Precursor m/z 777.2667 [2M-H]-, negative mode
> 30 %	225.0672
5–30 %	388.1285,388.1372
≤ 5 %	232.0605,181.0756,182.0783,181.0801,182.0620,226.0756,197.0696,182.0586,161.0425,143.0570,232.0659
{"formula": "C22H19N3O4", "fragments": "388.1285 C22H18N3O4-, 232.0605 C12H10NO4-, 225.0672 C13H9N2O2-, 181.0756 C12H9N2-", "smiles": "O=C(Nc1cccc2ncccc12)C1CC(=O)N(c2ccc3c(c2)OCCO3)C1", "name": "1-(2,3-dihydro-1,4-benzodioxin-6-yl)-5-oxo-N-(quinolin-5-yl)pyrrolidine-3-carboxamide", "instrument": "Bruker timsTOF Pro 2", "collision_energy": "60 eV", "ccs": "272.0"}
